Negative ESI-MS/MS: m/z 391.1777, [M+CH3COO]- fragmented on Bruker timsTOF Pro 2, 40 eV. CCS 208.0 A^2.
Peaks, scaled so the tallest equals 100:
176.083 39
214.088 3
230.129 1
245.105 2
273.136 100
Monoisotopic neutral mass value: 332.1649
Precursor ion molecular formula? C19H24FN4O4-
What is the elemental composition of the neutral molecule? C17H21FN4O2
Notes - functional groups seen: amide; alcohol; benzene ring; piperidine; pyrimidine; aryl fluoride
SMILES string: CN(C)C(=O)CC1(O)CCCN(c2ncnc3cccc(F)c23)C1
